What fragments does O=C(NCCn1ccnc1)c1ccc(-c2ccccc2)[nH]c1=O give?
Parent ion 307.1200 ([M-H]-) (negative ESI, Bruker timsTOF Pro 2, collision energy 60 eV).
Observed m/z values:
Tall (above 30% of base peak): m/z 67.030 [C3H3N2-],170.061 [C11H8NO-]
Short (below 5%): m/z 134.036,195.057 [C12H7N2O-]
Ion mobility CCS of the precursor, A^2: 179.8
